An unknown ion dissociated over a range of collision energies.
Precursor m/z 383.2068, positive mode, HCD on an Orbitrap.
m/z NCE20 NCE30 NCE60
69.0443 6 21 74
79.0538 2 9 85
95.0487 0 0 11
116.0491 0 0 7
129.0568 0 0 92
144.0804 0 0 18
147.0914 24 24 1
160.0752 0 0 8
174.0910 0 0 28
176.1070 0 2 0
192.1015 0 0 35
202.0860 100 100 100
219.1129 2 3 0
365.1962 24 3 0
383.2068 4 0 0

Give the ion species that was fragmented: [M+H]+
Main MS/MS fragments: 365.1962 C21H25N4O2+, 202.0860 C12H12NO2+, 174.0910 C11H12NO+, 147.0914 C9H11N2+, 144.0804 C10H10N+, 129.0568 C9H7N+, 95.0487 C6H7O+, 79.0538 C6H7+
Molecular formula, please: C21H26N4O3
Connectivity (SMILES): COCCn1ccc2c(C(=O)NC3CC(Cn4cccn4)CC3O)cccc21
